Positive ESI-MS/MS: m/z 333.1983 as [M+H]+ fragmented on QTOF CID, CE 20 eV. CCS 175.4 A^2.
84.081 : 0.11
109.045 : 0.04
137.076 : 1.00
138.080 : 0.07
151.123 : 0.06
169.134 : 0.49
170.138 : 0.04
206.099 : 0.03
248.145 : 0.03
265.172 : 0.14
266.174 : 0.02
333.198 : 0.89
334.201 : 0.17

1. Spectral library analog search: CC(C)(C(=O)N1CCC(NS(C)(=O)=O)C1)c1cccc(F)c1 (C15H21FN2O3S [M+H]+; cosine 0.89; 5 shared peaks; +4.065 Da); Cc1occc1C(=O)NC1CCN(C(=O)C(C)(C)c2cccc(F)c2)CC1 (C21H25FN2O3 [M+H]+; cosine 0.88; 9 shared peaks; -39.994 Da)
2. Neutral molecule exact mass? 332.1900
3. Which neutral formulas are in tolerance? C18H30ClFO2 (-2.4 ppm), C19H25FN2O2 (+3.1 ppm), C16H29ClF4 (+4.9 ppm), C12H22F2N8O (+7.7 ppm); 27 CHNOPSFCl formulas within 10 ppm
4. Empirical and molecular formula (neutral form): C19H25FN2O2
5. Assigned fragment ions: 265.172 C15H22FN2O+; 169.134 C9H17N2O+; 151.123 C9H15N2+; 137.076 C9H10F+; 84.081 C5H10N+
6. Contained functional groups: amide; benzene ring; piperidine; aryl fluoride
7. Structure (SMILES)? C1(NC(=O)C2CC2)CCN(C(=O)C(C)(C)c2cccc(F)c2)CC1
